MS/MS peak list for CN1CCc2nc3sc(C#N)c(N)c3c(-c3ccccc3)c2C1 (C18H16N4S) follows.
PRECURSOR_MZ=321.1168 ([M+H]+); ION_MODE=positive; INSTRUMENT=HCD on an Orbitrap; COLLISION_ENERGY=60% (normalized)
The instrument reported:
High (> 30 %) at m/z 44.0495 [C2H6N+]	278.0750 [C16H12N3S+]	292.0907 [C17H14N3S+]	261.0484 [C16H9N2S+]	280.0909 [C16H14N3S+].
Mid (5–30 %) at m/z 263.0514 [C15H9N3S+]	277.0672 [C16H11N3S+]	276.0594 [C16H10N3S+]	251.0639 [C15H11N2S+]	245.0952	244.0873	265.0681 [C15H11N3S+]	290.0753 [C17H12N3S+]	205.0764	238.0562 [C14H10N2S+]	202.0655.
